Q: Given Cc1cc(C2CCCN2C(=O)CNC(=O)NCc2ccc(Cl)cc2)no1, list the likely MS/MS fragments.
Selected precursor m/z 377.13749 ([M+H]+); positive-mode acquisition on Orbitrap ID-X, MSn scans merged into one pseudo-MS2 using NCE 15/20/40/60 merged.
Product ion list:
Mz 70.06503 Int 1.00, Mz 84.04432 Int 0.04, Mz 125.01518 Int 0.03, Mz 151.08661 Int 0.06, Mz 153.06574 Int 0.05, Mz 153.10226 Int 0.95, Mz 193.09732 Int 0.10, Mz 210.12389 Int 0.74, Mz 236.10308 Int 0.05
